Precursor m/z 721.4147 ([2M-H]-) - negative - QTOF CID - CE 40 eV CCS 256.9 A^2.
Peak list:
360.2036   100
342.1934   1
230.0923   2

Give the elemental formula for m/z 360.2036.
C18H26N5O3-
MolecularFormula:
C18H27N5O3
Canonical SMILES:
Cc1nc2c(c(C)c1CCC(=O)NCC(=O)NC(C)(C)C)c(=O)[nH]n2C
